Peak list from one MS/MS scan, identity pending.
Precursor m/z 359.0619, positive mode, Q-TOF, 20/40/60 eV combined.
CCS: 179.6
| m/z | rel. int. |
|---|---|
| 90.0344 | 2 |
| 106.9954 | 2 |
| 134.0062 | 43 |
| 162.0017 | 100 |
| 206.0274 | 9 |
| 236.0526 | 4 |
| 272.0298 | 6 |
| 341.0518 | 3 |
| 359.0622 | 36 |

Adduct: [M+H]+
Neutral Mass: 358.0543
Precursor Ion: C18H16ClN2O2S+
Fragments: 206.0274 C10H8NO2S+; 162.0017 C8H4NOS+; 134.0062 C7H4NS+
Formula: C18H15ClN2O2S
Rdbe: 12
Groups: amide; benzene ring; morpholine; thiazole; aryl chloride
Name: 6-[2-(2-chlorophenyl)morpholine-4-carbonyl]-1,3-benzothiazole
Smiles: O=C(c1ccc2ncsc2c1)N1CCOC(c2ccccc2Cl)C1
